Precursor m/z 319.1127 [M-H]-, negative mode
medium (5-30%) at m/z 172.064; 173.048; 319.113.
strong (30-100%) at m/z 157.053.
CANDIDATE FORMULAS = C16H20N2O3S (+1.6 ppm), C13H21FN2O4S (-2.0 ppm), C11H20F4N2O2S (+5.7 ppm); 55 CHNOPSFCl formulas within 10 ppm
FORMULA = C16H20N2O3S
GROUPS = sulfonamide; benzene ring; pyridine
SMILES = c1cc(S(=O)(=O)NCC2(CC)CC2)cc2cc(C)c(=O)[nH]c12
INSTRUMENT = Bruker timsTOF Pro 2
COLLISION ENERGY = 40 eV
CCS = 180.1
